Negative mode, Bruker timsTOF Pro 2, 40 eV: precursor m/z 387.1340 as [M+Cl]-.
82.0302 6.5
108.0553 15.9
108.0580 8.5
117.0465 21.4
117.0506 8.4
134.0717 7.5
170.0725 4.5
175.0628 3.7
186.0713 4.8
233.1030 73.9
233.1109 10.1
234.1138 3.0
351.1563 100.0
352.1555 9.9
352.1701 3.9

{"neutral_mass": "352.1648", "formula": "C18H20N6O2", "fragments": "351.1563 C18H19N6O2-, 233.1030 C11H13N4O2-, 175.0628 C8H7N4O-, 170.0725 C10H8N3-, 134.0717 C7H8N3-, 117.0465 C7H5N2-, 108.0553 C5H6N3-, 82.0302 C4H4NO-", "neutral_losses": "ClH (hydrogen chloride) to 351.1563", "groups": "amide; pyridine; imidazole; pyrimidine", "smiles": "Cc1nccc(NC2COCCC2NC(=O)c2ccn3cncc3c2)n1"}
